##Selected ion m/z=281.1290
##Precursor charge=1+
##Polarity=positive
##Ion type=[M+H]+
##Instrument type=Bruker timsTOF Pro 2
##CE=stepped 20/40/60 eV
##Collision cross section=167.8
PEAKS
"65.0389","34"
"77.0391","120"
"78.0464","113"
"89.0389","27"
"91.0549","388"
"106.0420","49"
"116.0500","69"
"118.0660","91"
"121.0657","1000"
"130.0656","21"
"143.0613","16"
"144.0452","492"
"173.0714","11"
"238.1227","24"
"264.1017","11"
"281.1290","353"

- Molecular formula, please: C17H16N2O2
- What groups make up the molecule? amide; methoxy; benzene ring; indole
- Any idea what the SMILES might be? COc1cccc(CNC(=O)c2c[nH]c3ccccc23)c1
